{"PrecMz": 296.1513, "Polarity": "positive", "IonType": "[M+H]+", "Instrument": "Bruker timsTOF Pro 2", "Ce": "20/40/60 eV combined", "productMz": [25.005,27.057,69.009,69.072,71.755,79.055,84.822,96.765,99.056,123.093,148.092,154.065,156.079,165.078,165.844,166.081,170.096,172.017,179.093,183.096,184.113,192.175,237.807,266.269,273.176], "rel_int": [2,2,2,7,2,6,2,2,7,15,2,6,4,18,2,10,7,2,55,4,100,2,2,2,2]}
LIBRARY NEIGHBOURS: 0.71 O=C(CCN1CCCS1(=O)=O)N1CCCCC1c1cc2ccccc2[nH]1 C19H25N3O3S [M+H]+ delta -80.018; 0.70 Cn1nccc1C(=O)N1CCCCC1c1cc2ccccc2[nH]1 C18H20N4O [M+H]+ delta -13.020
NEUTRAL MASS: 295.1433
FORMULA: C16H17N5O
PRECURSOR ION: C16H18N5O+
FRAGMENTS: 184.113 C13H14N+, 179.093 C8H11N4O+, 165.078 C7H9N4O+
RDBE: 11
GROUPS: amide; benzene ring; indole; piperidine
SMILES: O=C(c1c[nH]nn1)N1CCCCC1c1cc2ccccc2[nH]1
